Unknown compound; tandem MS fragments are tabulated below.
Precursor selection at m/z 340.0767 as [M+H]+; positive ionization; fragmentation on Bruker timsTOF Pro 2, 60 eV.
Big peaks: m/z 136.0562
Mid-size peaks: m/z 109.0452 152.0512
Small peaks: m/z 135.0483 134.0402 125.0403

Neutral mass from [M+H]+: 340.0767 - 1.0073 = 339.0694 Da.
We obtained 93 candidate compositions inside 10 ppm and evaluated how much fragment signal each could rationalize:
C14H11F6NO2 +0.1 ppm, 100%
C22H10FNO2 -0.4 ppm, 100%
C12H8F3N7O2 +0.8 ppm, 100%
C14H14FN3O4S +1.5 ppm, 100%
C14H14FN3O4S or C14H11F6NO2? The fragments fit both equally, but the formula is C14H14FN3O4S (+1.5 ppm, RDBE 9).
Product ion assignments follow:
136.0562 C8H7FN+, loss of C6H8N2O4S
134.0402 C8H5FN+, loss of C6H10N2O4S
109.0452 C7H6F+, loss of C7H9N3O4S; fluorobenzyl
Interpreted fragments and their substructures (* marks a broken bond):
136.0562 *N1CCc2c(F)cccc21
134.0402 *N1CCc2c(F)cccc21
109.0452 *Cc1c(*)cccc1F
It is ethyl 5-[(4-fluoro-2,3-dihydro-1H-indol-1-yl)sulfonyl]-1H-pyrazole-4-carboxylate, C14H14FN3O4S; SMILES string CCOC(=O)c1cn[nH]c1S(=O)(=O)N1CCc2c(F)cccc21.
